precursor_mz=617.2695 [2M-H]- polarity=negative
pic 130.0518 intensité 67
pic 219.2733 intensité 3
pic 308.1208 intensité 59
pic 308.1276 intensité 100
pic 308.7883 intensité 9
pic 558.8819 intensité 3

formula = C16H20FNO4
groups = carboxylic acid; amide; benzene ring; morpholine; aryl fluoride
smiles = CC(CCc1cccc(F)c1)C(=O)N1CCOC(C(=O)O)C1
instrument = Bruker timsTOF Pro 2
collision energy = 40 eV
ccs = 241.2
